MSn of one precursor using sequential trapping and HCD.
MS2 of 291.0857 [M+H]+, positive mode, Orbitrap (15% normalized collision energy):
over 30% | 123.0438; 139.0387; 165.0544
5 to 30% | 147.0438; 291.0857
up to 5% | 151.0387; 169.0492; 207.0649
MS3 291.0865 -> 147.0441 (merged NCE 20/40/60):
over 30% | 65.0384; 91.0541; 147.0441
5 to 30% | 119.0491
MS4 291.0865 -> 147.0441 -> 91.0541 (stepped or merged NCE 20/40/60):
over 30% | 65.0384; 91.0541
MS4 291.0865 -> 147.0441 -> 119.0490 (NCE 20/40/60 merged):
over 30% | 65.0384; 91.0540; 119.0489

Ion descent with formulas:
C15H15O6+ -(C6H8O4)-> C9H7O2+ -(C2O2)-> C7H7+
C15H15O6+ -(C6H8O4)-> C9H7O2+ -(CO)-> C8H7O+
Q: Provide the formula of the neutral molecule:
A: C15H14O6
Q: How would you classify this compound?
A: Flavans
Q: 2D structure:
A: Oc1cc(O)c2c(c1)OC(c1ccc(O)c(O)c1)C(O)C2
Q: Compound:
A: (+)-catechin
